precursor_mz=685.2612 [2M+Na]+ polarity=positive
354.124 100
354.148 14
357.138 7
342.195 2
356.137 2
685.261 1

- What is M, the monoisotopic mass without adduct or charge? 331.1354
- State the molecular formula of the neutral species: C17H21N3O2S
- The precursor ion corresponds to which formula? C34H42N6NaO4S2+
- DBE: 9
- Instrument: Bruker timsTOF Pro 2
- CE: 20 eV
- CCS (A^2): 252.3
